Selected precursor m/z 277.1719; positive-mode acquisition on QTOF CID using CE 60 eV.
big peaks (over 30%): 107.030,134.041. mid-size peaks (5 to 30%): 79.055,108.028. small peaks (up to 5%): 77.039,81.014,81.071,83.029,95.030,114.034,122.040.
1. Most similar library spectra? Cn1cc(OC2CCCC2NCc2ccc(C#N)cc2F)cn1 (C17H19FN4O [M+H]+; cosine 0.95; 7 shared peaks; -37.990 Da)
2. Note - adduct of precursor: [M+H]+
3. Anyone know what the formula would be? C16H21FN2O
4. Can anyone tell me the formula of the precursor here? C16H22FN2O+
5. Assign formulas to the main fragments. 134.041 C8H5FN+, 122.040 C7H5FN+, 107.030 C7H4F+, 79.055 C6H7+
6. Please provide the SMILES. CC(CC1CCOCC1)NCc1cc(C#N)ccc1F
7. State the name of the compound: 4-fluoro-3-({[1-(oxan-4-yl)propan-2-yl]amino}methyl)benzonitrile
